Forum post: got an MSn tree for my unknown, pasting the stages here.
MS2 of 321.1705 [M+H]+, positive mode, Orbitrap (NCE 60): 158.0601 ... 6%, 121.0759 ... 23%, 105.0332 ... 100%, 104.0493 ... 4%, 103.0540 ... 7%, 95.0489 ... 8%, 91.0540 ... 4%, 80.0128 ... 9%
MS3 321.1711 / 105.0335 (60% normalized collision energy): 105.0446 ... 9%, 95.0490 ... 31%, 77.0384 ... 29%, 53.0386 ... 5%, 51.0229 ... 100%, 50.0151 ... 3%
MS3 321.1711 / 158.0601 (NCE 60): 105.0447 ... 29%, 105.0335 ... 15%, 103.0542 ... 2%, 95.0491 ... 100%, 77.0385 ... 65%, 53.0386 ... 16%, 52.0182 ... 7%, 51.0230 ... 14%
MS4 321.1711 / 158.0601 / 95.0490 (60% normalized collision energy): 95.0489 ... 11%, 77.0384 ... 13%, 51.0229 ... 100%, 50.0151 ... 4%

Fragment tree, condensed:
C19H21N4O+, minus C9H13N3 gives C10H8NO+
Which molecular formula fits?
C19H20N4O
Can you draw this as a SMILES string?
c1ccc(-c2oncc2CN2CCN(c3ccccn3)CC2)cc1
Which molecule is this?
1-[(5-PHENYL-1,2-OXAZOL-4-YL)METHYL]-4-(PYRIDIN-2-YL)PIPERAZINE
